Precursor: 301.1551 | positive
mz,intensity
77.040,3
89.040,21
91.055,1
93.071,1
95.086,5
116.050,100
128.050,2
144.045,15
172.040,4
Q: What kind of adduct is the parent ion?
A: [M+H]+
Q: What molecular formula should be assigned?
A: C17H20N2O3
Q: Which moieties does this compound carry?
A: amide, alcohol, benzene ring
Q: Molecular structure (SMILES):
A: O=C(NC1CCC(CO)CC1)c1coc(-c2ccccc2)n1
Q: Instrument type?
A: Bruker timsTOF Pro 2
Q: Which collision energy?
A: 60 eV
Q: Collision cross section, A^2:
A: 272.9
